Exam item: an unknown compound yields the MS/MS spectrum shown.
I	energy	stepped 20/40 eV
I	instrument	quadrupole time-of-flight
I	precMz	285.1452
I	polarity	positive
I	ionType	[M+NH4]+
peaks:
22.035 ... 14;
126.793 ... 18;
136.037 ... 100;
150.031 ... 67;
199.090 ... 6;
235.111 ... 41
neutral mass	267.1107
fragments	136.037 C7H6NO2+
formula	C13H17NO5
smiles	COCC(=O)Nc1cc(C(=O)O)ccc1OC(C)C
